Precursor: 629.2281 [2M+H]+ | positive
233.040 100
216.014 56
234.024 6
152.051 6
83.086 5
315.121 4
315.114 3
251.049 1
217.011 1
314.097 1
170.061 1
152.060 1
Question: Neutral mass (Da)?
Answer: 314.1100
Question: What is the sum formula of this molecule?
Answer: C14H19FN2O3S
Question: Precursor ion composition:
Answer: C28H39F2N4O6S2+
Question: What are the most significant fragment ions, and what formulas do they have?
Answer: 152.051 C8H7FNO+; 83.086 C6H11+
Question: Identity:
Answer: N-{2-fluoro-5-[(2-methylcyclopentyl)sulfamoyl]phenyl}acetamide
Question: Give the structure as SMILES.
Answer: CC(=O)Nc1cc(S(=O)(=O)NC2CCCC2C)ccc1F
Question: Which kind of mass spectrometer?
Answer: Bruker timsTOF Pro 2
Question: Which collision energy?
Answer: 40 eV
Question: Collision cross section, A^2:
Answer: 229.8
